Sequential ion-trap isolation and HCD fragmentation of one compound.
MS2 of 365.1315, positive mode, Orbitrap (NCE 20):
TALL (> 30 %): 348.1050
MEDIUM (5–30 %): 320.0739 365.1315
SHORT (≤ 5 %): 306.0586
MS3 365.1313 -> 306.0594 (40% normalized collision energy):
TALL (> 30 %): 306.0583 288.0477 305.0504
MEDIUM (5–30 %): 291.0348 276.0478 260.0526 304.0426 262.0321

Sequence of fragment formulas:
C21H21N2O2S+ -(C3H9N)-> C18H12NO2S+
1. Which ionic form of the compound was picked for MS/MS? [M+H]+
2. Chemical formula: C21H20N2O2S
3. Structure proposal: Cc1cc(O)c(-c2ccc(C(C)CN)cc2)c2c1[nH]c(=O)c1sccc12
